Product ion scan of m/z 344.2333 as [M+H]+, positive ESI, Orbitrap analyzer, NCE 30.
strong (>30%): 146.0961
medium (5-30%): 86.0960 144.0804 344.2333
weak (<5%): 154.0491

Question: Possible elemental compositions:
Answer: C20H29N3O2 (+0.1 ppm), C15H32F3N3S (-2.6 ppm), C15H30ClN7 (+2.6 ppm), C17H30FN3O3 (-3.2 ppm), C13H26FN9O (+4.6 ppm); 12 CHNOPSFCl formulas within 5 ppm
Question: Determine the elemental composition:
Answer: C20H29N3O2
Question: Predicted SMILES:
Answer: CC(C)C(=O)N1CCC(C(=O)NC2CN(C)Cc3ccccc32)CC1
